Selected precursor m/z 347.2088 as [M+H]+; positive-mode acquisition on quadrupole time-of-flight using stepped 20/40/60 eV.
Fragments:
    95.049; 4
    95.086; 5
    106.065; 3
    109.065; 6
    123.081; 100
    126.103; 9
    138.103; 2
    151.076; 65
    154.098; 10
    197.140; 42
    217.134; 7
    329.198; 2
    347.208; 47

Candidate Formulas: C18H26N4O3 (+3.0 ppm), C12H28F2N4O5 (-3.6 ppm), C15H30N4O3S (-6.8 ppm); 26 CHNOPSFCl formulas within 10 ppm
Formula: C18H26N4O3
Fragments: 197.140 C9H17N4O+, 154.098 C7H12N3O+, 151.076 C9H11O2+, 126.103 C6H12N3+, 123.081 C8H11O+, 109.065 C7H9O+, 95.086 C7H11+, 95.049 C6H7O+
Smiles: Cc1oc(C)cc1C(C)C(=O)N1CCOC(c2nc(CCC)n[nH]2)C1
